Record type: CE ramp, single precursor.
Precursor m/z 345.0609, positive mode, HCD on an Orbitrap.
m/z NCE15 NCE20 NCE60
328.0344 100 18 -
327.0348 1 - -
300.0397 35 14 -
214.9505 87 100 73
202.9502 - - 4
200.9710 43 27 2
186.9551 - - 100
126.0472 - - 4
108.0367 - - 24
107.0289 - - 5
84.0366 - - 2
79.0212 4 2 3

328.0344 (C14H16BrFNO2+) is most intense at low collision energy but is overtaken by 186.9551 (C7H5BrF+) at high collision energy.
adduct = [M+H]+
fragments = 328.0344 C14H16BrFNO2+; 300.0397 C13H16BrFNO+; 214.9505 C8H5BrFO+; 186.9551 C7H5BrF+; 108.0367 C7H5F+
formula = C14H18BrFN2O2
smiles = Cc1c(Br)cc(F)cc1C(=O)N(CC(N)=O)CC(C)C
